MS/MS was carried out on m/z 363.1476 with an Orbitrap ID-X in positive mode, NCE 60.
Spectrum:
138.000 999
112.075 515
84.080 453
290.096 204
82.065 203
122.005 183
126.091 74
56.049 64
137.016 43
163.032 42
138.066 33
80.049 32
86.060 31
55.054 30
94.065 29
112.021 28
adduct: [M+H]+
formula: C17H22N4O3S
name: N-({5-[5-(1-ACETYLPIPERIDIN-4-YL)-1,2,4-OXADIAZOL-3-YL]THIOPHEN-2-YL}METHYL)PROPANAMIDE
smiles: CCC(=O)NCc1ccc(-c2noc(C3CCN(C(C)=O)CC3)n2)s1
